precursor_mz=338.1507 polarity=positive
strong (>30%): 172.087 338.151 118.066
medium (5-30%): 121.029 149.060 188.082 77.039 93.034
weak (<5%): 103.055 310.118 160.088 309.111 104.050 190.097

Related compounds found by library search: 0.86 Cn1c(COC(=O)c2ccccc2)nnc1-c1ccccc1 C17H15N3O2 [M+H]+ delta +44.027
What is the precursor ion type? [M+H]+
Proposed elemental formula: C19H19N3O3
Major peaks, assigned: 188.082 C10H10N3O+; 172.087 C10H10N3+; 149.060 C9H9O2+; 121.029 C7H5O2+; 77.039 C6H5+
Please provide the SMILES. CCOc1ccc(C(=O)OCc2nnc(-c3ccccc3)n2C)cc1
Which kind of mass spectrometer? Bruker timsTOF Pro 2
Collision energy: 20/40/60 eV combined
CCS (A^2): 188.8
